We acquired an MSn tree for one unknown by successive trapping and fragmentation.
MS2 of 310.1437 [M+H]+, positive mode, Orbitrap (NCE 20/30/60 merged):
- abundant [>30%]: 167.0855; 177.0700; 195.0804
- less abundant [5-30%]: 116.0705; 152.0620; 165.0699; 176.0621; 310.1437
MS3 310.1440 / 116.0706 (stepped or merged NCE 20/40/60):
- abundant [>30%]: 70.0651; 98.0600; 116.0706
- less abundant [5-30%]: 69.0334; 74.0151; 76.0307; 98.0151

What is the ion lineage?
C19H20NO3+, minus C14H10O gives C5H10NO2+
Question: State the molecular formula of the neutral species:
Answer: C19H19NO3
Question: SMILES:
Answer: O=C(O)C1CCN(C(=O)C2CC2c2ccc3ccccc3c2)C1
